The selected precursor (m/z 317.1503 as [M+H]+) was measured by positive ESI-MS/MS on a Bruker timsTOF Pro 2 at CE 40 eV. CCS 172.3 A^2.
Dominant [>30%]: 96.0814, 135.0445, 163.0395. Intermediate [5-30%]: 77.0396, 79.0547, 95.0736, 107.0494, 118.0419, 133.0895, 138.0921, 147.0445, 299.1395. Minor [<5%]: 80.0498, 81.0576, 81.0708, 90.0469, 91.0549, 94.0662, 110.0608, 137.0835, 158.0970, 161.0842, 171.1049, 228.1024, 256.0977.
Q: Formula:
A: C17H20N2O4
Q: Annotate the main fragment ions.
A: 299.1395 C17H19N2O3+, 163.0395 C9H7O3+, 147.0445 C9H7O2+, 138.0921 C8H12NO+, 135.0445 C8H7O2+, 118.0419 C8H6O+, 96.0814 C6H10N+, 79.0547 C6H7+
Q: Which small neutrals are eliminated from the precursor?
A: H2O (water) to 299.1395
Q: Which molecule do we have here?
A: 3-{[1-(3,5-dimethyl-1,2-oxazol-4-yl)propan-2-yl]carbamoyl}-5-methylbenzoic acid
Q: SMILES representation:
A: Cc1cc(C(=O)O)cc(C(=O)NC(C)Cc2c(C)noc2C)c1
